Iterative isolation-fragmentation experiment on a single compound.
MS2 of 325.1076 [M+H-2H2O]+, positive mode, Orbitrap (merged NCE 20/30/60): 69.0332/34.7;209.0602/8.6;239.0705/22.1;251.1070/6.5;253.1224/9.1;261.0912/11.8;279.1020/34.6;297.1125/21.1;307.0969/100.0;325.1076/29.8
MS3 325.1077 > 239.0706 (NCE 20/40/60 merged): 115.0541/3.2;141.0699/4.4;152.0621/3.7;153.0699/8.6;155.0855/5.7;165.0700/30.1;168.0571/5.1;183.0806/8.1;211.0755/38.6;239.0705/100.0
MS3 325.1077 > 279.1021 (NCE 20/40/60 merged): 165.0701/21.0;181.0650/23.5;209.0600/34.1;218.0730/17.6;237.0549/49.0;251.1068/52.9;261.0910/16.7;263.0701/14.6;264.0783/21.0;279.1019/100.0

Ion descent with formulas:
C19H17O5+ -(C4H6O2)-> C15H11O3+
C19H17O5+ -(CH2O2)-> C18H15O3+
What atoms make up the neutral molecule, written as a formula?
C19H20O7
Chemical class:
Tetralins
Resolved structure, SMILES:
CC1CC(=O)C2C(O)(C1)CC(O)C13OC21C(=O)c1cccc(O)c1C3O
